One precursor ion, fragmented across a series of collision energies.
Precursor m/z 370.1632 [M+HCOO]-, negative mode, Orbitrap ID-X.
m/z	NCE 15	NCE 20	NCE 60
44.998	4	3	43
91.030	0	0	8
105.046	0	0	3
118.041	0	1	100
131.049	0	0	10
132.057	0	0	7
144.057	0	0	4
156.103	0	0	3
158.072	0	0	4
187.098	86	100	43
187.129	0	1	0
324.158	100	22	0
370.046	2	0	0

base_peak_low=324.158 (C16H18N7O-); base_peak_high=118.041 (C6H4N3-)
Assign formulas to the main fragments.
324.158 C16H18N7O-, 187.098 C10H11N4-, 131.049 C7H5N3-, 118.041 C6H4N3-
Deduce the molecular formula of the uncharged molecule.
C16H19N7O
2D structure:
CCn1cc(NC(=O)N2CCN(c3ccc(C#N)cn3)CC2)cn1
